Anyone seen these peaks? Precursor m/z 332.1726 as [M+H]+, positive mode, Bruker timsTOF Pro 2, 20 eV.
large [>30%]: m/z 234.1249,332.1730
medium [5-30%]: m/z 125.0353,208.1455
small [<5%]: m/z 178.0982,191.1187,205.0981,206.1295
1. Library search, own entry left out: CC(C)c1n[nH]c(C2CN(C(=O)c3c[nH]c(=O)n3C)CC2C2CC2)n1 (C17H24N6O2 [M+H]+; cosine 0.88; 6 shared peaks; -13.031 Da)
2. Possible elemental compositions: C10H27Cl2N7O (-0.3 ppm), C16H21N5O3 (+2.7 ppm), C9H26N5O6P (+9.8 ppm); 35 CHNOPSFCl formulas within 10 ppm
3. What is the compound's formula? C16H21N5O3
4. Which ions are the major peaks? 234.1249 C12H16N3O2+; 208.1455 C11H18N3O+; 206.1295 C11H16N3O+; 125.0353 C5H5N2O2+
5. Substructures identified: amide, pyrrolidine, imidazole
6. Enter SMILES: CCc1nnc(C23CCCC2CN(C(=O)c2c[nH]c(=O)n2C)C3)o1
